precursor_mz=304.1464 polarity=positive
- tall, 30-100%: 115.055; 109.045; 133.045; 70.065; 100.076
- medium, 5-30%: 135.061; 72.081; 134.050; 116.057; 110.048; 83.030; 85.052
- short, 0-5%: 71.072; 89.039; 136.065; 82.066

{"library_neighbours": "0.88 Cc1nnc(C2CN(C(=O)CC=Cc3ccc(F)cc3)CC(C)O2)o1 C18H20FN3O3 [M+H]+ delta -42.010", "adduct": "[M+H]+", "neutral_mass": "303.1383", "candidate_formulas": "C16H18FN3O2 (+2.7 ppm), C16H21N3OS (-4.7 ppm), C11H24F2NO4P (-6.5 ppm); 27 CHNOPSFCl formulas within 10 ppm", "formula": "C16H18FN3O2", "fragments": "135.061 C9H8F+, 133.045 C9H6F+, 115.055 C9H7+, 109.045 C7H6F+, 100.076 C5H10NO+, 85.052 C4H7NO+, 72.081 C4H10N+, 70.065 C4H8N+", "groups": "tertiary amine; benzene ring; morpholine; aryl fluoride", "name": "2-{5-[1-(2-fluorophenyl)cyclopropyl]-1,2,4-oxadiazol-3-yl}-4-methylmorpholine", "smiles": "CN1CCOC(c2noc(C3(c4ccccc4F)CC3)n2)C1", "instrument": "Bruker timsTOF Pro 2", "collision_energy": "60 eV", "ccs": "179.2"}
